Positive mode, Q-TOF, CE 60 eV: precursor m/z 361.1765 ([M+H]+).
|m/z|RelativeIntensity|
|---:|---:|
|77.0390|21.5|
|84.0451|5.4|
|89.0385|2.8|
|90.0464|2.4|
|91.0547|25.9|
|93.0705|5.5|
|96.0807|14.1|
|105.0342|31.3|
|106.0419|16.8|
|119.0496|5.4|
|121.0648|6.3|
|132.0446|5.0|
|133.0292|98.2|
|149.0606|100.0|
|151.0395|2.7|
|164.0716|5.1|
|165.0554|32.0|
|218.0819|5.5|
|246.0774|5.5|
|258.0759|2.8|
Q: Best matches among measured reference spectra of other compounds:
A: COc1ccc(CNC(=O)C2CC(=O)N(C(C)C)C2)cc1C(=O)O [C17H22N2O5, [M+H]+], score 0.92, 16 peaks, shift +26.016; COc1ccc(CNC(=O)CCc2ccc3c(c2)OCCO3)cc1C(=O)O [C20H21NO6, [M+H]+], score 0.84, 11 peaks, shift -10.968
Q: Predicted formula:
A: C19H24N2O5
Q: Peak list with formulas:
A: 165.0554 C9H9O3+, 149.0606 C9H9O2+, 133.0292 C8H5O2+
Q: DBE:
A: 9
Q: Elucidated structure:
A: C1C(C(=O)NCc2ccc(OC)c(C(=O)O)c2)CC(=O)N1C1CCCC1
